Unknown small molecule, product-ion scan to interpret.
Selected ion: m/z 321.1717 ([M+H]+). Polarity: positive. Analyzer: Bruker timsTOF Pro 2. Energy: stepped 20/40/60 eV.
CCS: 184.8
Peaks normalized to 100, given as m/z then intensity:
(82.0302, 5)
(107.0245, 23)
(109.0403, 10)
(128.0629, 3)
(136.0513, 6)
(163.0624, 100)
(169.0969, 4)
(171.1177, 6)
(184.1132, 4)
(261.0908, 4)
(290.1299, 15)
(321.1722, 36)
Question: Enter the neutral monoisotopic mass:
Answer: 320.1637
Question: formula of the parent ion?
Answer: C19H21N4O+
Question: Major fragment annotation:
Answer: 290.1299 C18H16N3O+; 184.1132 C13H14N+; 171.1177 C13H15+; 163.0624 C7H7N4O+; 136.0513 C6H6N3O+
Question: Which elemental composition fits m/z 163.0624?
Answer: C7H7N4O+
Question: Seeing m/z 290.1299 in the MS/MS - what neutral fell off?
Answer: CH5N
Question: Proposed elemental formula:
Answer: C19H20N4O
Question: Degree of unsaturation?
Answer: 12
Question: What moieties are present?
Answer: benzene ring; pyrimidine
Question: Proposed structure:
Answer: CCc1ccc(C2=CCN(c3ncnc4onc(C)c34)CC2)cc1
